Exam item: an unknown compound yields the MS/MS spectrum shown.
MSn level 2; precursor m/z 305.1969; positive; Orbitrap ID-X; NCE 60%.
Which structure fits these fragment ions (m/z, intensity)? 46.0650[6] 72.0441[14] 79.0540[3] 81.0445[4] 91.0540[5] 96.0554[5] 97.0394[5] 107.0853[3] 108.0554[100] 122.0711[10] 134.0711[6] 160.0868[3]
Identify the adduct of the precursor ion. [M+H]+. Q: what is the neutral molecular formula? C16H24N4O2. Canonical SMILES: CN(C)C(=O)C1CCC(C2CCN(c3ncccn3)CC2)O1.
